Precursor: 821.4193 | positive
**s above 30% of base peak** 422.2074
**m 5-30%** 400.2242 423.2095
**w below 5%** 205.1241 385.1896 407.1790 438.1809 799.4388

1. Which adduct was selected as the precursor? [2M+Na]+
2. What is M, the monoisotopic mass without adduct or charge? 399.2158
3. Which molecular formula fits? C22H29N3O4
4. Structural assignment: COc1ccc(C2(c3noc(C4CCCCN4C(C)=O)n3)CCCC2)cc1OC
5. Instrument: Bruker timsTOF Pro 2
6. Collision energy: 20 eV
7. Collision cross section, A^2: 265.4
